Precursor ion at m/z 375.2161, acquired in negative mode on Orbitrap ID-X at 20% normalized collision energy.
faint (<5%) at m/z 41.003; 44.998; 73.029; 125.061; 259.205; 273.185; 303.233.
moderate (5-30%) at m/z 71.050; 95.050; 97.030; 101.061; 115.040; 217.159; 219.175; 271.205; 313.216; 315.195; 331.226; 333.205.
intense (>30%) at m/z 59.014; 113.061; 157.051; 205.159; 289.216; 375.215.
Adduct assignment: [M-H]-
Elemental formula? C22H32O5
What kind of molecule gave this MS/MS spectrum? Lipids and lipid-like molecules > Prenol lipids > Diterpenoids
Best-matching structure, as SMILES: CC(=O)OCC(=CC(=O)O)CCC1C(C)=CC(=O)C2C(C)(C)CCCC12C
Compound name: 16-Acetoxy-6-oxo-7,13-labdadien-15-oic acid
